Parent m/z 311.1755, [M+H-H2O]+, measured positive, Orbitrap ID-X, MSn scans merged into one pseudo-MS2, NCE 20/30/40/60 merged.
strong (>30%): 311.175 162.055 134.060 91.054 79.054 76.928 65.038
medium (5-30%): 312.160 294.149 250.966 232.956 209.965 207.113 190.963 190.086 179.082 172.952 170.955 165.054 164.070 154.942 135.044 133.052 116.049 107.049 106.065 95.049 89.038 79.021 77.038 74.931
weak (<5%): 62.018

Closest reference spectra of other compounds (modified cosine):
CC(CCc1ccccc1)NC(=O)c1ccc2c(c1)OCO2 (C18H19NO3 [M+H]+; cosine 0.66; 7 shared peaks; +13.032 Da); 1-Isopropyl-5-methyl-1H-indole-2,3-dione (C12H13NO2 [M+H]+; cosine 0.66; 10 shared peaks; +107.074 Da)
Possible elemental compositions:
C19H24N2O3 (+0.3 ppm), C12H24N8OS (-1.8 ppm), C16H28ClF3O (+2.2 ppm); 19 CHNOPSFCl formulas within 5 ppm
Candidate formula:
C19H24N2O3
Parent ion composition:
C19H23N2O2+
Determine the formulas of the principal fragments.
162.055 C9H8NO2+, 134.060 C8H8NO+, 106.065 C7H8N+, 95.049 C6H7O+, 91.054 C7H7+, 79.054 C6H7+, 77.038 C6H5+, 65.038 C5H5+
Propose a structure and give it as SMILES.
CC(CCc1ccccc1)NCC(O)c1ccc(O)c(C(N)=O)c1
Compound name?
labetalol
